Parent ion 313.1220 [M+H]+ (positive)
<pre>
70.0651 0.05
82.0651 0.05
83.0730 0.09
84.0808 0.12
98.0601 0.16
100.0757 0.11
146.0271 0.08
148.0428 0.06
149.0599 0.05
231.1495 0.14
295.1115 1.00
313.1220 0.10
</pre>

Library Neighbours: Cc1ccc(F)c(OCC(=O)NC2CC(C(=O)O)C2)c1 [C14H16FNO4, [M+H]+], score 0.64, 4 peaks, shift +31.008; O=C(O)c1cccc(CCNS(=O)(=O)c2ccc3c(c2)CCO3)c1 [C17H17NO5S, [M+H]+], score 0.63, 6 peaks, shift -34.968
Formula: C14H20N2O4S
Fragments: 295.1115 C14H19N2O3S+, 84.0808 C5H10N+, 83.0730 C5H9N+
Smiles: O=C(O)c1cccc(CCNS(=O)(=O)N2CCCCC2)c1
Instrument: Orbitrap ID-X
Collision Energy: NCE 20%
